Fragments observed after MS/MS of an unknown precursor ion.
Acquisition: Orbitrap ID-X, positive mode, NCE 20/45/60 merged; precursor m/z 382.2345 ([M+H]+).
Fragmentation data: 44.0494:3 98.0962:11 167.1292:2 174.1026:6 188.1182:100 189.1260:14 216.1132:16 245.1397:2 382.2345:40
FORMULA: C20H27N7O
GROUPS: amide; pyridine; piperidine; pyrazole
SMILES: c12nc(C)c(CC(=O)N3CCCC(Cn4ccnn4)C3)c(C)c1c(C)nn2C
